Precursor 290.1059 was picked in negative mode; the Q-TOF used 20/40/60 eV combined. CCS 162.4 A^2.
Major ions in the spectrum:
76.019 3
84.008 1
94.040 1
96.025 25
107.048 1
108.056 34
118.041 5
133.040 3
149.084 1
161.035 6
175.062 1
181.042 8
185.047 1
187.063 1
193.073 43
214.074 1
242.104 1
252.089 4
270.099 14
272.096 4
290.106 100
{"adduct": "[M-H]-", "formula": "C13H14FN5O2", "smiles": "O=C(NCC1CCC(c2ncn[nH]2)O1)c1ccncc1F"}
